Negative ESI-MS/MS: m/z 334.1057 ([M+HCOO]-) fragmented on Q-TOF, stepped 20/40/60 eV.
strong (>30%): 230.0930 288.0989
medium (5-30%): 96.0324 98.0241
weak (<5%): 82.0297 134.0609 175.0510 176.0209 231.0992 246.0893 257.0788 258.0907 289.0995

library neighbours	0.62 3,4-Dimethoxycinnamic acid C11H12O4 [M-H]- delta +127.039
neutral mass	289.1063
candidate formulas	C14H15N3O4 (+4.3 ppm), C10H21ClFNO5 (-6.0 ppm), C15H16FN3S (+9.0 ppm), C11H16F5NO2 (-9.1 ppm); 32 CHNOPSFCl formulas within 10 ppm
formula	C14H15N3O4
fragments	288.0989 C14H14N3O4-, 230.0930 C12H12N3O2-, 98.0241 C4H4NO2-
rdbe	9
groups	amide, benzene ring
smiles	c1(OCC(=O)NCc2cccc(C(N)=O)c2)cc(C)on1
